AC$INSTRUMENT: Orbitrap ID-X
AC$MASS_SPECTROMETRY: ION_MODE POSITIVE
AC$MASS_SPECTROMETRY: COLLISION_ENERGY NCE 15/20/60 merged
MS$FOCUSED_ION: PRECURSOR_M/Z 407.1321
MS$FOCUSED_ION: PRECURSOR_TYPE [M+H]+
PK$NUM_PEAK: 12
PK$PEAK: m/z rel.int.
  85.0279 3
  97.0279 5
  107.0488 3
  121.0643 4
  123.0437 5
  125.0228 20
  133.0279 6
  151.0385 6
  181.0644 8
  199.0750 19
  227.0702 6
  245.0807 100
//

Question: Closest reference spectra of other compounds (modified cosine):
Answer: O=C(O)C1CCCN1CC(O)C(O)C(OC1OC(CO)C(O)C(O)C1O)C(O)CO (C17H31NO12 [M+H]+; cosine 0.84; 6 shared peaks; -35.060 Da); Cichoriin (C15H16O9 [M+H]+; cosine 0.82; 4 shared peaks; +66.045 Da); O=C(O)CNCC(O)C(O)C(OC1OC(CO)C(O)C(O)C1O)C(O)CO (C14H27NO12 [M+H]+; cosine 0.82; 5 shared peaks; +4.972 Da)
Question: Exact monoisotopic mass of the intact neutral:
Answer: 406.1264
Question: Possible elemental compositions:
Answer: C23H20FN2O2P (+0.4 ppm), C17H14N10O3 (-0.5 ppm), C20H22O9 (-3.8 ppm); 94 CHNOPSFCl formulas within 5 ppm
Question: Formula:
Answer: C20H22O9
Question: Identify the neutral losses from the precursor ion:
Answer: C6H10O5 (an anhydrohexose) to 245.0807
Question: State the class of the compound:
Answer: Stilbenes / Stilbene glycosides
Question: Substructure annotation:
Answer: phenol, alcohol, glycoside, benzene ring
Question: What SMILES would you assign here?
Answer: OCC1OC(Oc2c(O)cc(O)cc2C=Cc2ccc(O)cc2)C(O)C(O)C1O
